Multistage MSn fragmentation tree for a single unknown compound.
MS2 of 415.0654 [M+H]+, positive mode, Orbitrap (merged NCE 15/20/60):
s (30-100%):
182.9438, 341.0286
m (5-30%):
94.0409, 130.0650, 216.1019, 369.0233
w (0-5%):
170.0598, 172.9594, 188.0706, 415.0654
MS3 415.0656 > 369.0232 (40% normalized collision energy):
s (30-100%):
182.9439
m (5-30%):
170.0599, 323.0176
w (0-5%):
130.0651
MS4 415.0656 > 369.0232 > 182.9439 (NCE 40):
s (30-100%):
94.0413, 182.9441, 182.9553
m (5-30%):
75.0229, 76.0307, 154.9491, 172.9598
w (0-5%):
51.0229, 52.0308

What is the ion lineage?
C20H20BrN2O3+ -(C2H6O)-> C18H14BrN2O2+ -(C11H10N2O)-> C7H4BrO+
formula	C20H19BrN2O3
class	Benzene and substituted derivatives
smiles	CCOC(=O)C(Cc1c[nH]c2ccccc12)NC(=O)c1ccccc1Br
